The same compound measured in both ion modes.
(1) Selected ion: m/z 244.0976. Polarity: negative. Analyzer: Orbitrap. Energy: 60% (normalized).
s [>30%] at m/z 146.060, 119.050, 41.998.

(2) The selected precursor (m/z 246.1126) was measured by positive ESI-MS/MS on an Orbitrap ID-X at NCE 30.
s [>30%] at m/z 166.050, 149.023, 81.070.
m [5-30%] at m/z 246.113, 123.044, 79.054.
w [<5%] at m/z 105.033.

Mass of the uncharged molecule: 245.1049 from 244.0976 as [M-H]-; 245.1053 from 246.1126 as [M+H]+.
Q: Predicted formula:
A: C14H15NO3
Q: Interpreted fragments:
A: from the [M-H]- precursor, 41.998 CNO-
Q: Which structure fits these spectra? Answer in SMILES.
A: c1cc(C(=O)O)cc(C(=O)NC2CC=CCC2)c1
Q: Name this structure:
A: 3-[(cyclohex-3-en-1-yl)carbamoyl]benzoic acid
